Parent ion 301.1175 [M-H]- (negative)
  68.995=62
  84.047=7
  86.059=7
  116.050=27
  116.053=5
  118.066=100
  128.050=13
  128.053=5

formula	C14H17F3N2O2
precursor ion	C14H16F3N2O2-
fragments	128.050 C9H6N-; 118.066 C8H8N-; 116.050 C8H6N-; 86.059 C4H8NO-; 68.995 CF3-
smiles	O=C(NC(Cc1ccccc1)C(F)(F)F)N1CCC(O)C1
instrument	Bruker timsTOF Pro 2
collision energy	60 eV
ccs	162.9
